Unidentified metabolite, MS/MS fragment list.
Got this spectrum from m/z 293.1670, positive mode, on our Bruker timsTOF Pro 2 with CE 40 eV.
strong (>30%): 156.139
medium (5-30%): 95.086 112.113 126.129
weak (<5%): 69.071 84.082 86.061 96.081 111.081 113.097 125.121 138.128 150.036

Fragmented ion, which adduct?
[M+H]+
Q: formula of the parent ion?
C16H22FN2O2+
m/z 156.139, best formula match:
C9H18NO+
Assign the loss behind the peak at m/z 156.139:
C7H4FNO
Based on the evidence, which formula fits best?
C16H21FN2O2
Please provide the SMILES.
C1(CO)(CCC)CCN(Cc2nc3ccc(F)cc3o2)C1
